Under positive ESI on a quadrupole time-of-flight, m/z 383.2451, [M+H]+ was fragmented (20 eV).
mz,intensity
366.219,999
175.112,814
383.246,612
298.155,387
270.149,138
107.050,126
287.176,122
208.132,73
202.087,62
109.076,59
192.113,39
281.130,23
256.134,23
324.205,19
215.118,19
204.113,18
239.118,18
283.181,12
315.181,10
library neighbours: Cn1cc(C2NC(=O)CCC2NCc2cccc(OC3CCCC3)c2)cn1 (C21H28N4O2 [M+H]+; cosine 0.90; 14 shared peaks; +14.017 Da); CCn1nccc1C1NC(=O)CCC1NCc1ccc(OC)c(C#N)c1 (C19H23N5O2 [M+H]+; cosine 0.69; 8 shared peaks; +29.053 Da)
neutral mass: 382.2369
formula: C22H30N4O2
fragments: 366.219 C22H28N3O2+, 298.155 C17H20N3O2+, 270.149 C17H20NO2+, 175.112 C12H15O+, 107.050 C7H7O+
neutral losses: H3N (ammonia) to 366.219
smiles: c1(OC2CCCC2)cccc(CNC2CCC(=O)NC2c2cnn(CC)c2)c1
